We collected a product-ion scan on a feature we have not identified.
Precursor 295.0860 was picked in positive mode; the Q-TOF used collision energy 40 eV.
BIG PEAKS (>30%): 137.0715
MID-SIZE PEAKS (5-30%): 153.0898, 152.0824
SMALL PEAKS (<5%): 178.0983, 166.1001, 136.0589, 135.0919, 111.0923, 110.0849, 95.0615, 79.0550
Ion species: [M+H]+. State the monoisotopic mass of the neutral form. 294.0787. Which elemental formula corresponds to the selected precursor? C12H15N4O3S+. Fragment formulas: 152.0824 C7H10N3O+, 137.0715 C7H9N2O+, 111.0923 C6H11N2+. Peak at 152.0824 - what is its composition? C7H10N3O+. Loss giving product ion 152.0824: C5H5NO2S. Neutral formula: C12H14N4O3S. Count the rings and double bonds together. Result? 8. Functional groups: carboxylic acid, amide, pyrazole, thiazole. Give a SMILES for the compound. Cn1nc(C)c(C(=O)NCc2nc(C(=O)O)cs2)c1C.
